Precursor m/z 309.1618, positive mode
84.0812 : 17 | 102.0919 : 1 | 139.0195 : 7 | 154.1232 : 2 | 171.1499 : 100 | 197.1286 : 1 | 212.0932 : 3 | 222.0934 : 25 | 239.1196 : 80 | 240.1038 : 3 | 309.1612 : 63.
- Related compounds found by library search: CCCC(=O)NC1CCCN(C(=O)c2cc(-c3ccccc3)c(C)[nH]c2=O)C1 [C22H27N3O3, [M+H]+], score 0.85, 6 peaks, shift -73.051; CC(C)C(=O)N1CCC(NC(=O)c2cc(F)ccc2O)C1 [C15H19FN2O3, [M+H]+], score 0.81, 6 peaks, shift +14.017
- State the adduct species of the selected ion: [M+H]+
- Candidate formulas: C16H21FN2O3 (+2.9 ppm), C11H19F3N6O (-8.8 ppm), C14H21ClN6 (+9.4 ppm); 28 CHNOPSFCl formulas within 10 ppm
- State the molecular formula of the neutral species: C16H21FN2O3
- Functional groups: amide; phenol; benzene ring; piperidine; aryl fluoride
- Tentative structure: CC(C)C(=O)NC1CCCN(C(=O)c2c(O)cccc2F)C1
- Instrument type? Bruker timsTOF Pro 2
- Collision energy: 20 eV
- Collision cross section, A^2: 167.7
